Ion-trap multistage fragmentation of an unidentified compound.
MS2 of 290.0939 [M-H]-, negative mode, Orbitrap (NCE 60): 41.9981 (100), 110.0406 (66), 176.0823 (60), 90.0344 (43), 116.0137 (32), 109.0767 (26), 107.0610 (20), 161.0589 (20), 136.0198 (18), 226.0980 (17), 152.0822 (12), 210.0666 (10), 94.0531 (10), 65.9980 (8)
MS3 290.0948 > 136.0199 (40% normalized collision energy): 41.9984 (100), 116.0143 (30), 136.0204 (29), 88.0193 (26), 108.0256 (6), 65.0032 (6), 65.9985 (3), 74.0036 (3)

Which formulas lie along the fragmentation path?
C14H13FN3O3- -(C7H10N2O2)-> C7H3FNO-
- State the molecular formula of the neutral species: C14H14FN3O3
- Structure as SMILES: Cc1nn(C)c(C)c1C(=O)Nc1ccc(F)c(C(=O)O)c1
